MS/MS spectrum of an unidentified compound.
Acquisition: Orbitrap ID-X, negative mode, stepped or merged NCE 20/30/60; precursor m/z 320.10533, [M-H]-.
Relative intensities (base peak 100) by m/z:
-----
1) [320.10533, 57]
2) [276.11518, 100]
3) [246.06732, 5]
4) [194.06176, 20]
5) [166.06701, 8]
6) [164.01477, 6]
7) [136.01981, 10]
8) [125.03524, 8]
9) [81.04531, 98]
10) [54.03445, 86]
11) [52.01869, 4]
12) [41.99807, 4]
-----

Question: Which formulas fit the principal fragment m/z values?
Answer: 276.11518 C14H15FN3O2-; 246.06732 C15H8N3O-; 194.06176 C10H9FNO2-; 166.06701 C9H9FNO-; 125.03524 C5H5N2O2-; 81.04531 C4H5N2-; 54.03445 C3H4N-; 52.01869 C3H2N-
Question: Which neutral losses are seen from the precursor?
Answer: CO2 (carbon dioxide) to 276.11518
Question: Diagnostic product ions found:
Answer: 41.99807 = cyanate
Question: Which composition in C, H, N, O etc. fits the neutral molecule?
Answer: C15H16FN3O4
Question: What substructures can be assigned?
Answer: carboxylic acid; amide; methoxy; benzene ring; pyrazole; aryl fluoride
Question: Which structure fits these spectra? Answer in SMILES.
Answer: COc1ccc(C(C)NC(=O)c2c(C(=O)O)cnn2C)cc1F
